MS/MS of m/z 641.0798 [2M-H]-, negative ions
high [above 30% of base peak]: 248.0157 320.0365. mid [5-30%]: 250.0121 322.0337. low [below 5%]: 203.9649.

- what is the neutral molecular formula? C12H16ClNO5S
- Groups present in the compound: carboxylic acid, methoxy, sulfonamide, benzene ring, aryl chloride
- Which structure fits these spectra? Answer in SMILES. O=C(O)CCN(C)S(=O)(=O)c1cc(Cl)c(OC)cc1C
- Which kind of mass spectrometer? Bruker timsTOF Pro 2
- CE: stepped 20/40/60 eV
- CCS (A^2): 238.6
